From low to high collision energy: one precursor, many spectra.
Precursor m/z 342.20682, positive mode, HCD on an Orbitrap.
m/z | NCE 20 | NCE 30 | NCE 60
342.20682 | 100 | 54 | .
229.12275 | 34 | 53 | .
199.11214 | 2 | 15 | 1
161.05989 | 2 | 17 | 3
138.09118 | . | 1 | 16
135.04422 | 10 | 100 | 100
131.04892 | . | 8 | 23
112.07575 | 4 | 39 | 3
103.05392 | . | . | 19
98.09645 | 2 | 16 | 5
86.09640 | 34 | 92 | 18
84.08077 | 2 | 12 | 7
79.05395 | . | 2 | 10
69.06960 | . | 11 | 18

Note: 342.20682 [C21H28NO3+] is the top peak at low CE, replaced by 135.04422 [C8H7O2+] once the energy is high.
Precursor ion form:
[M+H]+
Top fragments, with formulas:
229.12275 C15H17O2+, 199.11214 C14H15O+, 161.05989 C10H9O2+, 138.09118 C8H12NO+, 135.04422 C8H7O2+, 131.04892 C9H7O+, 112.07575 C6H10NO+, 103.05392 C8H7+
Based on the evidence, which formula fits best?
C21H27NO3
NPClassifier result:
Alkaloids > Lysine alkaloids
Elucidated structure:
C(C=CC(=O)N1CCCCC1)CCCC=Cc1ccc2c(c1)OCO2
Name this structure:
Pipernonaline
